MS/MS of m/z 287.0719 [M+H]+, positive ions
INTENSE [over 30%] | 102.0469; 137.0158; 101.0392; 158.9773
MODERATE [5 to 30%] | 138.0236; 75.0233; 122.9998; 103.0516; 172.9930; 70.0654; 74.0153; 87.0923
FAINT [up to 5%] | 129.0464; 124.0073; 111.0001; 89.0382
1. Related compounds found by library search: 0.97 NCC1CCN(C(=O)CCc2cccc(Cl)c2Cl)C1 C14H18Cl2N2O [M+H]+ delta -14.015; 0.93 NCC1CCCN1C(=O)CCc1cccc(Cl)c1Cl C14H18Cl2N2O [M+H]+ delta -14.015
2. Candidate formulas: C13H16Cl2N2O (+2.3 ppm), C14H13F3OS (+2.5 ppm), C11H21Cl2O2P (-3.5 ppm), C10H20FO2PS2 (+6.9 ppm), C9H20ClN2O2PS (-8.9 ppm); 50 CHNOPSFCl formulas within 10 ppm
3. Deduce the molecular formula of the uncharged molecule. C13H16Cl2N2O
4. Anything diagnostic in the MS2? 70.0654 = pyrrolinium (proline/pyrrolidine immonium)
5. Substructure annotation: amide, primary amine, benzene ring, pyrrolidine, aryl chloride
6. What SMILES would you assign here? NC1CCN(C(=O)CCc2cccc(Cl)c2Cl)C1
7. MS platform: Bruker timsTOF Pro 2
8. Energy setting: 60 eV
9. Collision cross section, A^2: 159.7
